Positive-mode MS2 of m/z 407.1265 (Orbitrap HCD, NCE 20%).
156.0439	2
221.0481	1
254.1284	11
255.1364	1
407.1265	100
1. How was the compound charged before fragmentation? [M+H]+
2. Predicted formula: C22H19ClN4O2
3. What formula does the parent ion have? C22H20ClN4O2+
4. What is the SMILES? CN(C(=O)c1ccc2ncccc2c1)C1CN(Cc2noc3ccc(Cl)cc23)C1
